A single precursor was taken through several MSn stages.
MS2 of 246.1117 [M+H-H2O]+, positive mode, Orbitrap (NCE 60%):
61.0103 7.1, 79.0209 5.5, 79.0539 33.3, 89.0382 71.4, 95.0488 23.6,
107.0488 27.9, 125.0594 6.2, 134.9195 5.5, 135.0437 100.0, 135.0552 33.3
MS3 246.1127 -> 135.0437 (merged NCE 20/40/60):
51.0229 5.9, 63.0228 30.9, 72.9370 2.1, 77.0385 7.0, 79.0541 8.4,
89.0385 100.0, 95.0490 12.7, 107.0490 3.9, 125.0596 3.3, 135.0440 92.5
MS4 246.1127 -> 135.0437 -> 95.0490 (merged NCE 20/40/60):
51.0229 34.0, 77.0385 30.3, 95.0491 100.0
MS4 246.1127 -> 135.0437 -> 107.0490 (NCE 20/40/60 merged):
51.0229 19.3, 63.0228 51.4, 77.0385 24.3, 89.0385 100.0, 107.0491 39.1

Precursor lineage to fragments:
C14H16NO3+ -(C6H9NO)-> C8H7O2+ -(C2O)-> C6H7O+
C14H16NO3+ -(C6H9NO)-> C8H7O2+ -(CO)-> C7H7O+
FORMULA	C14H17NO4
SMILES	O=C(NCC1(C(=O)O)CCC1)c1ccc(CO)cc1
